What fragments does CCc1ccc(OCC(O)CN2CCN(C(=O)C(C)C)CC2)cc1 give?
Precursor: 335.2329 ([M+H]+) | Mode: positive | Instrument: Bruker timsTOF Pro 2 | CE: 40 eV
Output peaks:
mz_array = np.array([265.1915, 99.0921, 140.1072, 125.1077, 161.0964, 143.1183, 114.0916, 292.1913, 133.0651, 105.0703, 84.0687, 222.1488, 100.0761, 135.0809, 133.1017, 169.1343])
intensity_array = np.array([100, 93, 61, 56, 42, 40, 28, 25, 24, 21, 17, 17, 14, 14, 12, 11])
CCS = 191.5
